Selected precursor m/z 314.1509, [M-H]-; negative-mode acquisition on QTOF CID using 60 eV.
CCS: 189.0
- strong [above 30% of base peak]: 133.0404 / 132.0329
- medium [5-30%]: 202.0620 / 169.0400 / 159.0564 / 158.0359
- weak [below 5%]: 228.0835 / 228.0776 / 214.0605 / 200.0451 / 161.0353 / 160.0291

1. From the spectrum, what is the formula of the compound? C17H21N3O3
2. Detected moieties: amide, benzene ring, imidazole
3. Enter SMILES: CCOC1CC(NC(=O)c2ccc3[nH]c(=O)[nH]c3c2)C12CCC2
4. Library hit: N-{3-ethoxyspiro[3.3]heptan-1-yl}-2-oxo-2,3-dihydro-1H-1,3-benzodiazole-5-carboxamide
